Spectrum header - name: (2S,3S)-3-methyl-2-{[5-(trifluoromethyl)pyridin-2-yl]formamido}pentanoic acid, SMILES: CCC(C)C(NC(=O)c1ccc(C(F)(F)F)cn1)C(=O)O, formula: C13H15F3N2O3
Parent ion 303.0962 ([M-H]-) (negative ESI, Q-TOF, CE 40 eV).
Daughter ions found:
mass: 68.995 76.018 86.003 106.009 126.016 128.031 134.027 146.023 155.042 161.033 191.099 211.105 231.110 239.100
I(rel): 4 8 3 19 66 4 3 100 4 3 6 8 5 3
CCS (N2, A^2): 182.4
